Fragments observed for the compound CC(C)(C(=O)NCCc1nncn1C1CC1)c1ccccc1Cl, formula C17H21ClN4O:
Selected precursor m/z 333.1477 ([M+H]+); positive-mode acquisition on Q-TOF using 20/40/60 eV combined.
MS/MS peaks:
333.1485:999 125.0163:832 136.0880:340 153.0475:186 153.1145:162 315.1383:73 124.0879:65 163.0987:51 89.0398:20
CCS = 176.1
